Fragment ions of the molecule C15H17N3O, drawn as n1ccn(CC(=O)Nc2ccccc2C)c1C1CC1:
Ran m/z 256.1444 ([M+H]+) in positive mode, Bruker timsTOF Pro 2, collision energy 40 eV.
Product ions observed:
**S (> 30 %)** 109.076; 120.081
**M (5–30 %)** 81.045; 91.055; 93.070; 107.061; 121.079; 149.072
Ion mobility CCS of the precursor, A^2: 160.7
